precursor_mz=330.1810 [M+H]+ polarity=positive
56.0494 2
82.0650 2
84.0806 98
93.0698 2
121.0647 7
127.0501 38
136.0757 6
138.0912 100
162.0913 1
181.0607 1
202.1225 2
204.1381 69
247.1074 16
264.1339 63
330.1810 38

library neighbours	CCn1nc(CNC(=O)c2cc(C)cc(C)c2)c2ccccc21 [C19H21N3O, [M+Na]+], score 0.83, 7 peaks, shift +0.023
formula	C18H23N3O3
fragments	264.1339 C13H18N3O3+; 204.1381 C13H18NO+; 138.0912 C8H12NO+; 127.0501 C5H7N2O2+; 84.0806 C5H10N+
diagnostic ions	84.0806 = tetrahydropyridinium (piperidine type)
smiles	O=C(C1CC2C=CC1C2)N1CCC(Oc2ncc(OC)cn2)CC1
instrument	Orbitrap ID-X
collision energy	NCE 20%
